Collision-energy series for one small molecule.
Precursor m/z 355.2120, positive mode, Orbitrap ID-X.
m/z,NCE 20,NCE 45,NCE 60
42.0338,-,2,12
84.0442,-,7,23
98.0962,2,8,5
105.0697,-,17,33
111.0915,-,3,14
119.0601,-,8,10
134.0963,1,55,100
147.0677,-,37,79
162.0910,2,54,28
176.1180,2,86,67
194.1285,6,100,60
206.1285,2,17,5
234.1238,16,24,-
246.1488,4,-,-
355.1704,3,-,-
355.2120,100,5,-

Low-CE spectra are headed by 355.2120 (C20H27N4O2+); high-CE spectra are headed by 134.0963 (C9H12N+).
Give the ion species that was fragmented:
[M+H]+
Key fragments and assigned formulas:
234.1238 C12H16N3O2+, 206.1285 C11H16N3O+, 194.1285 C10H16N3O+, 176.1180 C10H14N3+, 162.0910 C10H12NO+, 147.0677 C9H9NO+, 134.0963 C9H12N+, 105.0697 C8H9+
Formula:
C20H26N4O2
Proposed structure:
Cc1cccc(N(C)C(=O)Cn2c(N3CCCCC3)nc(C)cc2=O)c1
Q: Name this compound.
N-METHYL-2-[4-METHYL-6-OXO-2-(PIPERIDIN-1-YL)-1,6-DIHYDROPYRIMIDIN-1-YL]-N-(3-METHYLPHENYL)ACETAMIDE
